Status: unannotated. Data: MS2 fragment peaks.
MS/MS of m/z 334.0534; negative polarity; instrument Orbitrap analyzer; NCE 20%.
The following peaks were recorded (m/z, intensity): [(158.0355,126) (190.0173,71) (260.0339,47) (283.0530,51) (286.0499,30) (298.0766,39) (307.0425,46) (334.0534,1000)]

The [M-H]- assignment implies a neutral mass of 334.0534 + 1.0073 = 335.0607 Da.
Candidates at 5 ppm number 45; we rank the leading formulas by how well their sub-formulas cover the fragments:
C14H14ClN5OS -0.2 ppm, 100%
C13H14N5O2PS +0.3 ppm, 90%
C12H16ClFN3O3P +1.5 ppm, 81%
C9H11F2N7O3S -1.6 ppm, 67%
m/z 298.0766 -> C14H12N5OS- (from C14H14ClN5OS); no match within C13H14N5O2PS.
Given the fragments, C14H14ClN5OS is the most plausible formula (-0.2 ppm; RDBE 10).
Fragment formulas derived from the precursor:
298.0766 C14H12N5OS-, loss of hydrogen chloride (ClH)
286.0499 C13H9ClN5O-, loss of methanethiol (CH4S)
283.0530 C13H9N5OS-, loss of CH4Cl
260.0339 C11H7ClN5O-, loss of C3H6S
Fragment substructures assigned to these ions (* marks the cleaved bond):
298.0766 *c1c(NCCSC)cnn(-c2nc3ccccc3[nH]2)c1=O
286.0499 *CCNc1cnn(-c2nc3ccccc3[nH]2)c(=O)c1Cl
283.0530 *SCCNc1cnn(-c2nc3ccccc3[nH]2)c(=O)c1*
260.0339 *Nc1cnn(-c2nc3ccccc3[nH]2)c(=O)c1Cl
With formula C14H14ClN5OS, the structure that explains the spectrum is CSCCNc1cnn(-c2nc3ccccc3[nH]2)c(=O)c1Cl.
